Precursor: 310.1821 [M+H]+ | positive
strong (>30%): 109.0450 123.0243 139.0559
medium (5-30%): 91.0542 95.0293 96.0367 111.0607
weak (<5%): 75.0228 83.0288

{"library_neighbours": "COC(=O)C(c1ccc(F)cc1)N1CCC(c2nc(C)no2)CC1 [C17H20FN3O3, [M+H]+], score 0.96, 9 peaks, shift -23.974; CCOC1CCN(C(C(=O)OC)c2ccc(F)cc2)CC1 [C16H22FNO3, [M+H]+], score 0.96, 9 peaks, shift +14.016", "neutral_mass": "309.1740", "candidate_formulas": "C17H24FNO3 (+2.6 ppm), C13H23N7S (+4.1 ppm), C10H21F2N7O2 (+7.6 ppm), C15H24ClN5 (+9.1 ppm), C12H22F3N5O (-9.1 ppm); 19 CHNOPSFCl formulas within 10 ppm", "formula": "C17H24FNO3", "fragments": "139.0559 C8H8FO+, 123.0243 C7H4FO+, 111.0607 C7H8F+, 109.0450 C7H6F+, 96.0367 C6H5F+, 95.0293 C6H4F+, 91.0542 C7H7+", "diagnostic_ions": "109.0450 = fluorobenzyl; 91.0542 = benzyl/tropylium", "smiles": "COC(=O)C(c1ccc(F)cc1)N(C)CCC1CCOCC1", "instrument": "Bruker timsTOF Pro 2", "collision_energy": "60 eV", "ccs": "174.6"}
